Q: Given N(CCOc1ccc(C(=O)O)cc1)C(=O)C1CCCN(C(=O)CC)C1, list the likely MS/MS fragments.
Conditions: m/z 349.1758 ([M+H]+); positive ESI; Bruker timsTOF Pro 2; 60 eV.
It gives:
+++ (> 30 %)	138.092 112.076 84.081
++ (5–30 %)	155.118 137.108 126.092 111.092 94.065
Collision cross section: 177.6
